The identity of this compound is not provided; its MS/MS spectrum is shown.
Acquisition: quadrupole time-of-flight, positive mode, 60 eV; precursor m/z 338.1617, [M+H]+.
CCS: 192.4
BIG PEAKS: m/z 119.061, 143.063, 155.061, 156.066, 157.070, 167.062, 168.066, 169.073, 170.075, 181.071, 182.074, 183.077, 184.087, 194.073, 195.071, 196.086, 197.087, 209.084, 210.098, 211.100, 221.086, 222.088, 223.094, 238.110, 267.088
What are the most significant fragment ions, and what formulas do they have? 267.088 C14H11N4O2+; 238.110 C13H12N5+; 184.087 C11H10N3+; 155.061 C10H7N2+; 119.061 C7H7N2+
Write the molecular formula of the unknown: C18H19N5O2
Q: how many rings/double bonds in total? 12
What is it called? 6-[2-(1-cyclobutyl-1H-pyrazol-4-yl)ethenyl]-1,3-dimethyl-1H-pyrazolo[3,4-b]pyridine-4-carboxylic acid
SMILES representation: C1CC(n2cc(C=Cc3cc(C(=O)O)c4c(C)nn(C)c4n3)cn2)C1
